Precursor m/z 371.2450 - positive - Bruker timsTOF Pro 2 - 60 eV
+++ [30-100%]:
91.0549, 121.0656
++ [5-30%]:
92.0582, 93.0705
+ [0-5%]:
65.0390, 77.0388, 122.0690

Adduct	[M+H]+
Formula	C21H30N4O2
Smiles	COc1ccccc1CN1CCCC(n2ncc(N(C)C(C)C)cc2=O)C1
